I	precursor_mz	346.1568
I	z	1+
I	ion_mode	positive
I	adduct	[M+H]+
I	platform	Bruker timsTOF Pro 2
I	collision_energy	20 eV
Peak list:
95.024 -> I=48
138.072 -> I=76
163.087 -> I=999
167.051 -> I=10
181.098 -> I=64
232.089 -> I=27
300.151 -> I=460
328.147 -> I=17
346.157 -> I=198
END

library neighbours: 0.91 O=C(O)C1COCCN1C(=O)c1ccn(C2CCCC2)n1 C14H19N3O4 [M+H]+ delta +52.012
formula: C18H20FN3O3
precursor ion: C18H21FN3O3+
neutral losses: CH2O2 (formic acid (or H2O + CO)) to 300.151
smiles: O=C(NC(Cc1ccc(F)cc1)C(=O)O)c1ccn(C2CCCC2)n1
